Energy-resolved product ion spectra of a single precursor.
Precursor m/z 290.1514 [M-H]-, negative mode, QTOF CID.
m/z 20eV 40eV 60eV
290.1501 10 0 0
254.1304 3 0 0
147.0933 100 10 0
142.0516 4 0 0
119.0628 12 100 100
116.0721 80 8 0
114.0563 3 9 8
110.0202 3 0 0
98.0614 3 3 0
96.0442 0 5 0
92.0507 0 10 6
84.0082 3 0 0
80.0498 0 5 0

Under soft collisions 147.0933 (C9H11N2-) leads; under hard collisions 119.0628 (C7H7N2-) leads.
{"fragments": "147.0933 C9H11N2-, 119.0628 C7H7N2-, 116.0721 C5H10NO2-, 92.0507 C6H6N-", "formula": "C15H21N3O3", "smiles": "O=C(Nc1ccc(C2CCC2)cn1)N1CC(O)CC1CO"}
